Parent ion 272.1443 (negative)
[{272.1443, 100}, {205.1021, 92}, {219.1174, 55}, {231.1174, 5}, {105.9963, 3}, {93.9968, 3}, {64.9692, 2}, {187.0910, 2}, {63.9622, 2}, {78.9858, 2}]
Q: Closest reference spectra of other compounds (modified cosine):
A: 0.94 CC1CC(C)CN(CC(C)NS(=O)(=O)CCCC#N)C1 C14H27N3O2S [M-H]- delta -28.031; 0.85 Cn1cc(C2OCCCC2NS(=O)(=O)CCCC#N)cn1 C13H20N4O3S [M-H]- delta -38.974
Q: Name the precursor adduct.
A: [M-H]-
Q: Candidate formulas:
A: C12H23N3O2S (+1.8 ppm), C7H18F3N7O (-3.4 ppm), C9H21F2N3O4 (+5.7 ppm), C13H24NO3P (+8.0 ppm); 12 CHNOPSFCl formulas within 10 ppm
Q: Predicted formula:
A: C12H23N3O2S
Q: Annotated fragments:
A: 231.1174 C10H19N2O2S-; 219.1174 C9H19N2O2S-; 205.1021 C8H17N2O2S-
Q: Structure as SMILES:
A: CC(CN1CCCCC1)NS(=O)(=O)CCCC#N
Q: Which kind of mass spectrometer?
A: Bruker timsTOF Pro 2
Q: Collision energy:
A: 20/40/60 eV combined
Q: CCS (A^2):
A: 166.6
